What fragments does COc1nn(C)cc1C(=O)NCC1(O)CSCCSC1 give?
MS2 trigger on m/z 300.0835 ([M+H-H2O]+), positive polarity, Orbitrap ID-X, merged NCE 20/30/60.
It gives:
(61.011 4%)
(62.018 3%)
(71.060 9%)
(85.011 4%)
(99.026 4%)
(116.983 5%)
(139.050 100%)
(145.014 55%)
(168.076 3%)
(300.084 19%)
